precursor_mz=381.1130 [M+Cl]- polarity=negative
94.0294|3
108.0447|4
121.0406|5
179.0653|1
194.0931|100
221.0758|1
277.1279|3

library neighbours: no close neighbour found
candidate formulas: C14H23ClF4N2O (+0.3 ppm), C9H23FN6O5S (+0.4 ppm), C17H19FN4O3 (-1.5 ppm); 72 CHNOPSFCl formulas within 10 ppm
formula: C17H19FN4O3
smiles: COc1ccc(CNC(=O)CNC(=O)NCc2ccc(F)cc2)cn1
instrument: Bruker timsTOF Pro 2
collision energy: 40 eV
ccs: 188.8
